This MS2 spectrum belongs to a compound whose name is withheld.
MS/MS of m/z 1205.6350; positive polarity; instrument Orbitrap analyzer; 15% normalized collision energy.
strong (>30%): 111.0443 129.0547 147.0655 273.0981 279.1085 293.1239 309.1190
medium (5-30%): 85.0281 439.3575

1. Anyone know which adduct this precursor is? [M+H]+
2. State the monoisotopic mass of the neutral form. 1204.6241
3. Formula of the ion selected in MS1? C59H97O25+
4. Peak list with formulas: 309.1190 C12H21O9+; 293.1239 C12H21O8+; 279.1085 C11H19O8+; 273.0981 C12H17O7+; 129.0547 C6H9O3+
5. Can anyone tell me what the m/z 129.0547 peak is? C6H9O3+
6. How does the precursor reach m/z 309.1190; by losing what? C47H76O16
7. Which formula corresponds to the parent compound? C59H96O25
8. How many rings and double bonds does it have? 12
9. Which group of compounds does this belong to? Lipids and lipid-like molecules > Prenol lipids
10. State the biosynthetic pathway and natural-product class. Terpenoids > Triterpenoids
11. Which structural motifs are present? ester, alcohol, glycoside, steroid-type tetracycle
12. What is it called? Cussosaponin C
13. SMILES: C=C(C)C1CCC2(C(=O)OC3OC(COC4OC(CO)C(OC5OC(C)C(O)C(O)C5O)C(O)C4O)C(O)C(O)C3O)CCC3(C)C(CCC4C5(C)CCC(OC6OCC(O)C(O)C6OC6OC(C)C(O)C(O)C6O)C(C)(C)C5CCC43C)C12
14. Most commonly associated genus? Pulsatilla
